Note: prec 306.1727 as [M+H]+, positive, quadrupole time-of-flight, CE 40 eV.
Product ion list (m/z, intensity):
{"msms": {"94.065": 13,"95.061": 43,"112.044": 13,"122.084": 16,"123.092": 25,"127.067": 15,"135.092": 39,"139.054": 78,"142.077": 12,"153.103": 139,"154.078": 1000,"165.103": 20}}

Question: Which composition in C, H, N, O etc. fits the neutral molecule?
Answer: C15H20FN5O
Question: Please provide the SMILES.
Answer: CCc1ncnc(NCC2CCOC2c2cnn(C)c2)c1F
Question: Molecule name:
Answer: rac-6-ethyl-5-fluoro-N-{[(2R,3S)-2-(1-methyl-1H-pyrazol-4-yl)oxolan-3-yl]methyl}pyrimidin-4-amine
